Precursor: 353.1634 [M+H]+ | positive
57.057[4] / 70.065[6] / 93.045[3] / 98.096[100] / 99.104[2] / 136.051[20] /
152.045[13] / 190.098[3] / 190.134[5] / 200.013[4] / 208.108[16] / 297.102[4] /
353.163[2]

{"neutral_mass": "352.1569", "candidate_formulas": "C19H20F4N2 (-0.4 ppm), C15H26ClFN2O4 (-1.1 ppm), C16H24N4O3S (-2.2 ppm), C16H30ClO4P (-2.6 ppm); 26 CHNOPSFCl formulas within 5 ppm", "formula": "C16H24N4O3S", "precursor_ion": "C16H25N4O3S+", "neutral_losses": "C4H8 (butene) to 297.102", "rdbe": "7", "smiles": "CCCCn1nc2ccc(S(=O)(=O)N3CCCCCC3)cn2c1=O", "name": "6-(AZEPANE-1-SULFONYL)-2-BUTYL-2H,3H-[1,2,4]TRIAZOLO[4,3-A]PYRIDIN-3-ONE", "instrument": "Orbitrap ID-X", "collision_energy": "NCE 45"}
